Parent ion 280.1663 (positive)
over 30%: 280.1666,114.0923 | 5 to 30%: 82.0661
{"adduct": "[M+H]+", "candidate_formulas": "C14H21N3O3 (+2.6 ppm), C12H23F2N3S (+3.4 ppm), C9H22ClN7O (+5.7 ppm), C12H18FN7 (-6.3 ppm), C14H24ClF2N (+8.9 ppm); 11 CHNOPSFCl formulas within 10 ppm", "formula": "C14H21N3O3", "precursor_ion": "C14H22N3O3+", "fragments": "114.0923 C6H12NO+; 82.0661 C5H8N+", "smiles": "COc1cc(CNC(=O)C2CC(OC)CN2C)ccn1", "instrument": "Bruker timsTOF Pro 2", "collision_energy": "20 eV"}
